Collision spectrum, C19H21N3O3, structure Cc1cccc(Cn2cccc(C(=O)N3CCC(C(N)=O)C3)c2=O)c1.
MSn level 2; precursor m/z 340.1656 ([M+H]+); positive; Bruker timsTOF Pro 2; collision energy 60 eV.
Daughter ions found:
m/z|intensité|attribution
105.071|100|C8H9+
103.055|11|C8H7+
79.055|12|C6H7+
77.039|14|C6H5+
CCS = 184.4
